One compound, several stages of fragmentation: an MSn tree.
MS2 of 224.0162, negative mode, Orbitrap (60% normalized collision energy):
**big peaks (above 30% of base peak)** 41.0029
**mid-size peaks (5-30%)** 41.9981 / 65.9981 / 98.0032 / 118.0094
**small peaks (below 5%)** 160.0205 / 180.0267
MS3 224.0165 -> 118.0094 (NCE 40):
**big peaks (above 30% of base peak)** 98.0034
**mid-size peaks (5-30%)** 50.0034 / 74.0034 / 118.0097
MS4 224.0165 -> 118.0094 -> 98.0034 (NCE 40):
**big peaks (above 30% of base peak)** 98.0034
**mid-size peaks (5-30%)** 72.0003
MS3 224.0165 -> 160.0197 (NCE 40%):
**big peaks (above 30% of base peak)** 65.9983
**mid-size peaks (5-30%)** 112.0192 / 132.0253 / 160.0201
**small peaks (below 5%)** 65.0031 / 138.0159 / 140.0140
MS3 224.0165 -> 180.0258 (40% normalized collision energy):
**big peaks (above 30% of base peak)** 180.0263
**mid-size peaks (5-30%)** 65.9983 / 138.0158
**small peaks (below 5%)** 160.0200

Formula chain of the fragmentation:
C10H4F2NO3- -(CHFO2)-> C9H3FNO-
C10H4F2NO3- -(CO2)-> C9H4F2NO-
ADDUCT: [M-H]-
FORMULA: C10H5F2NO3
SMILES: O=C(O)c1cc(-c2cc(F)ccc2F)no1
